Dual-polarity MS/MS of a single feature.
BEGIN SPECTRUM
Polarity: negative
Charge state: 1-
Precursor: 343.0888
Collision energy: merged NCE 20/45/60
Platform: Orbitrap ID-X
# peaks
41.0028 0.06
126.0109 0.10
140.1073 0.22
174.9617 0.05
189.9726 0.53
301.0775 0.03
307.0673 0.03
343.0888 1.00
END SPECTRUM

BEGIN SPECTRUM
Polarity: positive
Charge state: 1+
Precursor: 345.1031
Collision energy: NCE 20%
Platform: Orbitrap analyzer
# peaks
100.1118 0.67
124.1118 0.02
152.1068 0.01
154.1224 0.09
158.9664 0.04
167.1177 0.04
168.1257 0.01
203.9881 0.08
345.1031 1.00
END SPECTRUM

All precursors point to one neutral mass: 344.0961 from 343.0888 as [M-H]-, 344.0958 from 345.1031 as [M+H]+.
1. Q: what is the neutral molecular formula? C15H21ClN2O3S
2. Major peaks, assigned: from the [M-H]- precursor, 189.9726 C6H5ClNO2S-; 174.9617 C6H4ClO2S-; 140.1073 C8H14NO-; 41.0028 C2HO-
3. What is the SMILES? CC1CCN(C(=O)CCNS(=O)(=O)c2ccc(Cl)cc2)CC1
4. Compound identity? 4-Chloro-N-[3-(4-methyl-piperidin-1-yl)-3-oxo-propyl]-benzenesulfonamide
